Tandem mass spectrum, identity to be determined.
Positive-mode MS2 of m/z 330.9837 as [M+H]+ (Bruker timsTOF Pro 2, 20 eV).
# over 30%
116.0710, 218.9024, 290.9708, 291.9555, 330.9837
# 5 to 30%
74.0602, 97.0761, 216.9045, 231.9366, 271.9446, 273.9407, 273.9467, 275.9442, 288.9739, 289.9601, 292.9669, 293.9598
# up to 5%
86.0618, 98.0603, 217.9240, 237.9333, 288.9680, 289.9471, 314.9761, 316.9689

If [M+H]+ is correct, the neutral compound is 330.9837 - 1.0073 = 329.9764 Da.
Elemental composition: C12H12BrClN2O2, -2.0 ppm, RDBE 7.
Interpretation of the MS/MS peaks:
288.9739 C10H11BrClN2O+, loss of ketene (C2H2O)
271.9446 C10H8BrClNO+, loss of C2H5NO
216.9045 C7H3BrClO+, loss of C5H10N2O
98.0603 C5H8NO+, loss of C7H5BrClNO
97.0761 C5H9N2+, loss of C7H4BrClO2
86.0618 C4H8NO+, loss of C8H5BrClNO
74.0602 C3H8NO+, loss of C9H5BrClNO
Substructure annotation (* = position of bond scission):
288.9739 *N1CC(NC(=O)c2cccc(Br)c2Cl)C1
271.9446 *CC(C*)NC(=O)c1cccc(Br)c1Cl
216.9045 *C(=O)c1cccc(Br)c1Cl
98.0603 *C1CN(C(C)=O)C1
Our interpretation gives N-(1-acetylazetidin-3-yl)-3-bromo-2-chlorobenzamide (C12H12BrClN2O2): CC(=O)N1CC(NC(=O)c2cccc(Br)c2Cl)C1
